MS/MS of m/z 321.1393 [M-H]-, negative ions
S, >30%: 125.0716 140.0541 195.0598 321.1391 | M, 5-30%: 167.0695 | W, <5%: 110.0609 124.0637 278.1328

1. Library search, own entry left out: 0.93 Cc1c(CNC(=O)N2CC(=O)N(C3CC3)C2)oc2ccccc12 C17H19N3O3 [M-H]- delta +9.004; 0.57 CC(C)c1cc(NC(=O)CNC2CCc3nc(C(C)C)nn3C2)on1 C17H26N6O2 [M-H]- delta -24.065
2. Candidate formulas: C15H22N4O2S (+0.7 ppm), C23H18N2 (-1.3 ppm), C14H26O6S (+4.9 ppm), C17H23ClN2O2 (+5.5 ppm); 38 CHNOPSFCl formulas within 10 ppm
3. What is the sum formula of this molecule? C15H22N4O2S
4. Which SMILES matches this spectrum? CC(C)c1cc(NC(=O)NCc2nc(C(C)(C)C)cs2)no1
5. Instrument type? Bruker timsTOF Pro 2
6. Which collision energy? 20 eV
7. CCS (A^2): 193.5
